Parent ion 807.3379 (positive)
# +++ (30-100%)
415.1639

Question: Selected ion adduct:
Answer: [2M+Na]+
Question: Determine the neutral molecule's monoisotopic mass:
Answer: 392.1736
Question: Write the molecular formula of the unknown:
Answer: C23H24N2O4
Question: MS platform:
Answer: Bruker timsTOF Pro 2
Question: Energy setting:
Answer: 40 eV
Question: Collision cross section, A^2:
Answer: 269.5
